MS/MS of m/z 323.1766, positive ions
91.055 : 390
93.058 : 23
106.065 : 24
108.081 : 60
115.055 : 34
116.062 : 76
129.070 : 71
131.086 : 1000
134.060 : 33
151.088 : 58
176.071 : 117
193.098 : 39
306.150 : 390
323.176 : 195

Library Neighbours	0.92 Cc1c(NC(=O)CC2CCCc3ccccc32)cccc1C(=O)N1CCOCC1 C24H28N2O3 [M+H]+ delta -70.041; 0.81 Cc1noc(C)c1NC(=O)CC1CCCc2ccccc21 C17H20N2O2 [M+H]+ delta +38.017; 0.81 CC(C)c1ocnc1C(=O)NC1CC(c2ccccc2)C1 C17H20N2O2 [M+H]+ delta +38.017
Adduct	[M+H]+
Candidate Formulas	C20H22N2O2 (+3.7 ppm), C17H26ClF3 (+5.6 ppm), C13H19FN8O (+8.5 ppm); 27 CHNOPSFCl formulas within 10 ppm
Formula	C20H22N2O2
Fragments	306.150 C20H20NO2+; 176.071 C10H10NO2+; 151.088 C8H11N2O+; 131.086 C10H11+; 129.070 C10H9+; 116.062 C9H8+; 108.081 C7H10N+; 91.055 C7H7+
Neutral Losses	H3N (ammonia) to 306.150
Diagnostic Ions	91.055 = benzyl/tropylium
Smiles	Cc1c(NC(=O)CC2CCCc3ccccc32)cccc1C(N)=O
Name	2-methyl-3-[2-(1,2,3,4-tetrahydronaphthalen-1-yl)acetamido]benzamide
Instrument	Bruker timsTOF Pro 2
Collision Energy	stepped 20/40/60 eV
Ccs	179.8
